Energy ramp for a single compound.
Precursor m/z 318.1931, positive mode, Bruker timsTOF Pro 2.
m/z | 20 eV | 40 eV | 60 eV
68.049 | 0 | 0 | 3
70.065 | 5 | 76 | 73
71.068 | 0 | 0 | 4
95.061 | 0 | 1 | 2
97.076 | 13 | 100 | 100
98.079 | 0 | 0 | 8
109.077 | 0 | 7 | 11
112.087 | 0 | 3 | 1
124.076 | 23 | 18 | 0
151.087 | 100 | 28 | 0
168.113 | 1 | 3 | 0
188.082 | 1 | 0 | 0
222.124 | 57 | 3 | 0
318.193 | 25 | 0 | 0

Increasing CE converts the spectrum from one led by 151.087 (C8H11N2O+) to one led by 97.076 (C5H9N2+).
adduct	[M+H]+
fragments	222.124 C11H16N3O2+; 151.087 C8H11N2O+; 124.076 C7H10NO+; 109.077 C6H9N2+; 97.076 C5H9N2+; 70.065 C4H8N+
formula	C16H23N5O2
smiles	CCc1nc(C2CCCN2C(=O)CCn2nc(C)cc2C)no1
